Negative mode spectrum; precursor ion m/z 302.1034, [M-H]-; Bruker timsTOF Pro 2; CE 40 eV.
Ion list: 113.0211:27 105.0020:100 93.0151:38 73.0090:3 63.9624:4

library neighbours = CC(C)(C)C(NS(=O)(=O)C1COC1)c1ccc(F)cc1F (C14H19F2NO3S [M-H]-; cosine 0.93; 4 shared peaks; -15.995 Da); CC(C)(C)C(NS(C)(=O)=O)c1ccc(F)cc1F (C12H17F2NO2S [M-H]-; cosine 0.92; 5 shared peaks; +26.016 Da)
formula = C14H19F2NO2S
fragments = 113.0211 C6H3F2-; 105.0020 C3H5O2S-; 93.0151 C6H2F-; 63.9624 O2S-
name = N-[1-(2,4-difluorophenyl)-2,2-dimethylpropyl]cyclopropanesulfonamide
smiles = C1CC1S(=O)(=O)NC(c1ccc(F)cc1F)C(C)(C)C
